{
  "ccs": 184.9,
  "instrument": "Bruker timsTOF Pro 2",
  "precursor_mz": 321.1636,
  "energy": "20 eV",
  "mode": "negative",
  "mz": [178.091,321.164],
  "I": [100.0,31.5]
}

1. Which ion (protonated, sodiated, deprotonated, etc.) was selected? [M-H]-
2. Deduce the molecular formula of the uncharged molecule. C17H26N2O2S
3. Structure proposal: CCCC(CCC)S(=O)(=O)NCCc1c[nH]c2ccccc12
4. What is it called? N-[2-(1H-indol-3-yl)ethyl]heptane-4-sulfonamide
